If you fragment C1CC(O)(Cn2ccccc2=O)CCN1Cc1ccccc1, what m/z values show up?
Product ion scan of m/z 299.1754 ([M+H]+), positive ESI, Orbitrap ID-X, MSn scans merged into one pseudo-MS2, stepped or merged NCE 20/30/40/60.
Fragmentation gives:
strong (>30%): 65.0386 67.0542 91.0542 162.0915 186.1281
medium (5-30%): 41.0387 78.0339 96.0444 120.0809 204.1388 281.1656 299.1761
weak (<5%): 51.0230 63.0230 94.0651 96.0808
